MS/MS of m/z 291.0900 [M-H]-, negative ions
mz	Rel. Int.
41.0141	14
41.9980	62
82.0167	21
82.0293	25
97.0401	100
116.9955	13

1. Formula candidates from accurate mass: C13H13FN4O3 (+0.4 ppm), C9H18F2O8 (+1.0 ppm), C6H19ClFN6O2P (-2.4 ppm), C8H16F4N4OS (-2.8 ppm); 21 CHNOPSFCl formulas within 5 ppm
2. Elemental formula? C13H13FN4O3
3. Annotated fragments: 97.0401 C4H5N2O-, 82.0293 C4H4NO-, 82.0167 C3H2N2O-, 41.9980 CNO-, 41.0141 CHN2-
4. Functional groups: amide, aniline nitrogen, benzene ring, aryl fluoride
5. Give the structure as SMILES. Cc1cc(NC(=O)CNc2ccc(F)c(C(N)=O)c2)no1
6. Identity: 2-fluoro-5-({[(5-methyl-1,2-oxazol-3-yl)carbamoyl]methyl}amino)benzamide
7. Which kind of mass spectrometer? Orbitrap ID-X
8. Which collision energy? NCE 60
